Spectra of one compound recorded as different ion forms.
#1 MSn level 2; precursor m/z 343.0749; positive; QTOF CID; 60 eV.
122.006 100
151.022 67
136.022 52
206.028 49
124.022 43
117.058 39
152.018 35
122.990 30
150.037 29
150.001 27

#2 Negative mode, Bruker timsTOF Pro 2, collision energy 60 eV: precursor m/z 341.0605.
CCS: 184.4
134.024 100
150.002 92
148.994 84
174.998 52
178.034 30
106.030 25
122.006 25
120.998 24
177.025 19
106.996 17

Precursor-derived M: 342.0676 from 343.0749 as [M+H]+; 342.0678 from 341.0605 as [M-H]-.
Molecular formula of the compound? C17H14N2O4S. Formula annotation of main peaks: from the [M+H]+ precursor, 206.028 C10H8NO2S+, 151.022 C8H7OS+, 136.022 C7H6NS+, 124.022 C6H6NS+, 122.006 C6H4NS+. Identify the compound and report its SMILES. O=C1CCSc2ccc(C(=O)Nc3ccc4c(c3)OCO4)cc2N1.
